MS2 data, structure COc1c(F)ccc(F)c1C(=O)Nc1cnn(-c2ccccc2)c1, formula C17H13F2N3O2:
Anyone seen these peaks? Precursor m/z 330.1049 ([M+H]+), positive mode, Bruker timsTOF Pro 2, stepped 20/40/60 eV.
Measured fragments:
W 0-5%: [95.0295, 100.0123, 104.0495, 113.0200, 115.0358, 135.0445]
M 5-30%: [128.0073]
S 30-100%: [156.0022, 171.0258, 330.1056]
